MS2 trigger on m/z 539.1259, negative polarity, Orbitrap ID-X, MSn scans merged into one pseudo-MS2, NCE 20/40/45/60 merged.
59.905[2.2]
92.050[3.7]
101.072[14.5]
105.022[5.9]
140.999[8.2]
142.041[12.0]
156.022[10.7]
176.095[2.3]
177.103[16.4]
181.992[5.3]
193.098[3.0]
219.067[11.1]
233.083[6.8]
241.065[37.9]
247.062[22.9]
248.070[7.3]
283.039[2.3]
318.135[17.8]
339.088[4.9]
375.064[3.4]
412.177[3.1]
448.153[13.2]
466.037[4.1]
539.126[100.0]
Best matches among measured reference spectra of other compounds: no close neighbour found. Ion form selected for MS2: [M-H]-. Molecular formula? C25H25ClN6O4S. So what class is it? Amino acids, peptides, and analogues. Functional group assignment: amide; methoxy; primary amine; aniline nitrogen; sulfonamide; benzene ring; aryl chloride. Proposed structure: COc1ccc(Cl)c(Nc2nc3ccccc3nc2NS(=O)(=O)c2cccc(NC(=O)C(C)(C)N)c2)c1. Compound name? Pilaralisib.
